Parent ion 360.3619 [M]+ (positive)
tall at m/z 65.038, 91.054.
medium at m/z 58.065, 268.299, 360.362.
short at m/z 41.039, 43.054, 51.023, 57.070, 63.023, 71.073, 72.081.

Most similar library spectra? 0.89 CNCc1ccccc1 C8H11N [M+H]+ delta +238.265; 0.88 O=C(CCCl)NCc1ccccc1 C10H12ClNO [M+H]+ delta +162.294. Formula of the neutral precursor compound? C25H46N+. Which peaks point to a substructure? 91.054 = benzyl/tropylium; 58.065 = dimethyliminium. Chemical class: Phenylmethylamines. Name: Cetalkonium. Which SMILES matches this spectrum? C(CCCCCCCCCCCCC)CC[N+](C)(C)Cc1ccccc1. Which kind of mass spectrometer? Orbitrap ID-X, MSn scans merged into one pseudo-MS2. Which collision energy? stepped or merged NCE 20/40/45/60.
